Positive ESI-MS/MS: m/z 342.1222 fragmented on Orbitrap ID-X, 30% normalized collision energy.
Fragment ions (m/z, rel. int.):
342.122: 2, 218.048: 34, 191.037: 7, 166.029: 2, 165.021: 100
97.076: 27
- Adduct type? [M+H]+
- Proposed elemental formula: C16H16ClN7
- Any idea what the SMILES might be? CCc1nccn1Cc1cn(Cc2cn3cc(Cl)ccc3n2)nn1
- Library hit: 1-({6-chloroimidazo[1,2-a]pyridin-2-yl}methyl)-4-[(2-ethyl-1H-imidazol-1-yl)methyl]-1H-1,2,3-triazole
